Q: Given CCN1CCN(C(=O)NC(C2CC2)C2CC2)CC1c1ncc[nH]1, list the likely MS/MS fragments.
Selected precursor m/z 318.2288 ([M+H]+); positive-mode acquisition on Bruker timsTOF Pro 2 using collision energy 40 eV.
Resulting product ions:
High (over 30%): 67.0546 [C5H7+]	95.0862 [C7H11+]	113.1082 [C6H13N2+]
Mid (5 to 30%): 69.0450 [C3H5N2+]	84.0688 [C4H8N2+]	84.0811 [C5H10N+]	93.0707 [C7H9+]	99.0921 [C5H11N2+]	111.0926 [C6H11N2+]	156.1139 [C7H14N3O+]
Low (up to 5%): 65.0391 [C5H5+]	77.0393 [C6H5+]	80.0629 [C6H8+]	83.0610 [C4H7N2+]	91.0543 [C7H7+]	163.1239 [C10H15N2+]
Ion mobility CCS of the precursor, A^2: 177.9
